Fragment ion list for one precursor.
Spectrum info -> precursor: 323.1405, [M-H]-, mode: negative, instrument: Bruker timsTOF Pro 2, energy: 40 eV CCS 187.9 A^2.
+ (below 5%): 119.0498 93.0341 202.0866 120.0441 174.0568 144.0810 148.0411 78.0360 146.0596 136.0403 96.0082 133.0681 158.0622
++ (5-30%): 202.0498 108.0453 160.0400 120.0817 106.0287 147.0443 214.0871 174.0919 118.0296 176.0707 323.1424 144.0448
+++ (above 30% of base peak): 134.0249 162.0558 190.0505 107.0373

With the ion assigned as [M-H]-, the free molecule has mass 323.1405 + 1.0073 = 324.1478.
Mass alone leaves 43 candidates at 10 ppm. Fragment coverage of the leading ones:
C12H20N8OS -0.9 ppm, 100%
C19H20N2O3 +1.2 ppm, 100%
C16H21FN2O4 -2.3 ppm, 100%
Tied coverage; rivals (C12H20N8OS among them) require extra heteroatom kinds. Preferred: C19H20N2O3, +1.2 ppm, RDBE 11.
Key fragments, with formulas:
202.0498 C11H8NO3-, loss of C8H11N
190.0505 C10H8NO3-, loss of C9H11N
162.0558 C9H8NO2-, loss of C10H11NO
160.0400 C9H6NO2-, loss of C10H13NO
134.0249 C7H4NO2-, loss of C12H15NO
120.0817 C8H10N-, loss of C11H9NO3
108.0453 C6H6NO-, loss of C13H13NO2
107.0373 C6H5NO-, loss of C13H14NO2
106.0287 C6H4NO-, loss of C13H15NO2
Annotation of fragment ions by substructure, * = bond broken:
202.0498 *CC(CC(*)=O)C(=O)Nc1ccc(O)cc1
190.0505 *C(=O)CC(*)C(=O)Nc1ccc(O)cc1
134.0249 *C(=O)Nc1ccc(O)cc1
120.0817 *N(*)c1ccc(CC)cc1
Best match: CCc1ccc(N2CC(C(=O)Nc3ccc(O)cc3)CC2=O)cc1 [C19H20N2O3]
Any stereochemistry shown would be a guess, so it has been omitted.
